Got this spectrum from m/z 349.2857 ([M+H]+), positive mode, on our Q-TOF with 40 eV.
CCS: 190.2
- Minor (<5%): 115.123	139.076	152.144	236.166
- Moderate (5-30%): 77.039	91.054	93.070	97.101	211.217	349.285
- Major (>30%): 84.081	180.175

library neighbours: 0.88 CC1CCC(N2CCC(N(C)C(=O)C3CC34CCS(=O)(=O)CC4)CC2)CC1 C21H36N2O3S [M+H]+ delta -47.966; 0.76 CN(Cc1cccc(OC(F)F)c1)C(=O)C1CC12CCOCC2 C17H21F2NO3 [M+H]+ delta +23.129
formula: C21H36N2O2
fragments: 180.175 C12H22N+, 93.070 C7H9+, 84.081 C5H10N+
smiles: C1CC2(CCO1)CC2C(=O)N(C)C1CCN(C2CCC(C)CC2)CC1
